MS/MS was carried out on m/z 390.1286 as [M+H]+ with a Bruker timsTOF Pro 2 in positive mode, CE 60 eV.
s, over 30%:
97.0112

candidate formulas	C19H20FN3O3S (+1.0 ppm), C18H22ClF2NO4 (+2.0 ppm), C18H25ClFNO3S (-3.7 ppm), C15H29Cl2NO4S (+4.9 ppm), C23H20NO3P (+8.3 ppm); 127 CHNOPSFCl formulas within 10 ppm
formula	C19H20FN3O3S
groups	amide, imide, urea, benzene ring, thiophene, aryl fluoride
smiles	C1(=O)N(CC(=O)N(Cc2cccs2)c2ccc(F)cc2)C(=O)NC1(C)CC
